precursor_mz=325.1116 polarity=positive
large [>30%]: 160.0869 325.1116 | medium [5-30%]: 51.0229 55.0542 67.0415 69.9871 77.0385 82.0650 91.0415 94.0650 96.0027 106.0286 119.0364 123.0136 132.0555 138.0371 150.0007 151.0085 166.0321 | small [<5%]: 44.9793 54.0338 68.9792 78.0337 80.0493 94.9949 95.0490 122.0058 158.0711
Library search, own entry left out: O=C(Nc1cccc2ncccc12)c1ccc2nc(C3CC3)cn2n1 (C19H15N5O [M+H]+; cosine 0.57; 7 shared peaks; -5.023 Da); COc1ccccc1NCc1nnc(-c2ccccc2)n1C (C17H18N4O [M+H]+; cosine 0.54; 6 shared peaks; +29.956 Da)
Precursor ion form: [M+H]+
Give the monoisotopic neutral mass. 324.1045
Candidate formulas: C13H21FO6S (+0.1 ppm), C17H16N4OS (-0.5 ppm), C14H23ClFO3P (-4.4 ppm); 32 CHNOPSFCl formulas within 5 ppm
Candidate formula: C17H16N4OS
Which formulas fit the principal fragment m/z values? 166.0321 C8H8NOS+; 160.0869 C9H10N3+; 151.0085 C7H5NOS+; 123.0136 C6H5NS+; 94.0650 C6H8N+
Which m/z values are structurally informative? 77.0385 = phenyl
Best-matching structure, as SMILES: CSc1ccccc1NC(=O)c1ccc2nc(C3CC3)cn2n1
Instrument: Orbitrap ID-X, MSn scans merged into one pseudo-MS2
Energy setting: NCE 20/40/45/60 merged
